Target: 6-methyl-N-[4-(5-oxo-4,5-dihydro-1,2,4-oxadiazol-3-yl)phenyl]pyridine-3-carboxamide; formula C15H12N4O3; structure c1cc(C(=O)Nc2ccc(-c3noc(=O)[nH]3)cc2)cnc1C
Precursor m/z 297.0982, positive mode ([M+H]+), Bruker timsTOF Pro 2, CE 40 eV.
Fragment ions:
78.034 121 C5H4N+
92.049 624 C6H6N+
93.057 999 C6H7N+
94.065 670 C6H8N+
110.060 89
120.045 507 C7H6NO+
133.064 120
211.087 256 C13H11N2O+
235.098 83
238.097 350
253.109 212 C14H13N4O+
254.092 82
Collision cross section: 181.7
